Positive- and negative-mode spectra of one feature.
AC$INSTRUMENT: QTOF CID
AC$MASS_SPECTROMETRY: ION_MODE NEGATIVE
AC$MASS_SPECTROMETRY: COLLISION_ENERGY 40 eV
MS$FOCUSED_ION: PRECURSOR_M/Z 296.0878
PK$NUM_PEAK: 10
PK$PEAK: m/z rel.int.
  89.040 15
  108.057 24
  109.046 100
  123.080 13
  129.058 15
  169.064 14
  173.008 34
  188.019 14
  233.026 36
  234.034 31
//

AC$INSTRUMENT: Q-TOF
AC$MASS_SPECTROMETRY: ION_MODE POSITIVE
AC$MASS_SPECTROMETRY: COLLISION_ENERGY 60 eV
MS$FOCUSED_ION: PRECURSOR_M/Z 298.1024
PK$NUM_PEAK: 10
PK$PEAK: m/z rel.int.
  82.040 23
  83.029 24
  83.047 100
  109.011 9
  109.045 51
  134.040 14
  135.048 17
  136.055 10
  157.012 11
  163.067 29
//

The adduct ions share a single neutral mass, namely 297.0951 from 296.0878 as [M-H]-; 297.0951 from 298.1024 as [M+H]+.
Anyone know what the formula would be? C13H16FN3O2S
Exercise: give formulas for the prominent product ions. from the [M-H]- precursor, 234.034 C10H8N3O2S-, 233.026 C10H7N3O2S-, 188.019 C7H7FNO2S-, 173.008 C7H6FO2S-, 109.046 C7H6F-
What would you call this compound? 2-fluoro-5-methyl-N-[1-(propan-2-yl)-1H-pyrazol-5-yl]benzene-1-sulfonamide
SMILES: Cc1ccc(F)c(S(=O)(=O)Nc2ccnn2C(C)C)c1
